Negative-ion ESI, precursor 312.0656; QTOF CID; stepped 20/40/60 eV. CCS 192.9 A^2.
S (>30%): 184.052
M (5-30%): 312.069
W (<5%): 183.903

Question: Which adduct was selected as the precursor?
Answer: [M-H]-
Question: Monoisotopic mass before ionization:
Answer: 313.0730
Question: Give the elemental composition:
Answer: C15H12ClN5O
Question: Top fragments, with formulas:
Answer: 184.052 C10H6N3O-
Question: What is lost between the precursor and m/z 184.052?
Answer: C5H5ClN2
Question: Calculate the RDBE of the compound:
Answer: 12
Question: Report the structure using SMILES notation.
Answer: n1c(C)ncc(Cl)c1C(=O)Nc1cccc(-c2ccn[nH]2)c1
